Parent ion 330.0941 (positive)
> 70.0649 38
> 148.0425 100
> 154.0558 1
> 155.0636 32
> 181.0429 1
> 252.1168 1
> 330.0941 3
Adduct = [M+H]+
Formula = C13H19N3O3S2
Smiles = CS(=O)(=O)N1CCCC1C(=O)Nc1nc2c(s1)CCCC2
Instrument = Orbitrap ID-X
Collision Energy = NCE 45
